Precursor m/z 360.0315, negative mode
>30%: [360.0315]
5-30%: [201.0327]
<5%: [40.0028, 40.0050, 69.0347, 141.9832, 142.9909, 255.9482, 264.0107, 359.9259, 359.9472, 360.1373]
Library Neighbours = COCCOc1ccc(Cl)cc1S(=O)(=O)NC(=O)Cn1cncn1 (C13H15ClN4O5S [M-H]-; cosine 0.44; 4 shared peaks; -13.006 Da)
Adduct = [M-H]-
Formula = C14H16ClNO6S
Fragments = 264.0107 C9H11ClNO4S-
Rdbe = 7
Smiles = COCCOc1ccc(Cl)cc1S(=O)(=O)NC(=O)C1=COCC1
Instrument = Orbitrap ID-X
Collision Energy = NCE 20
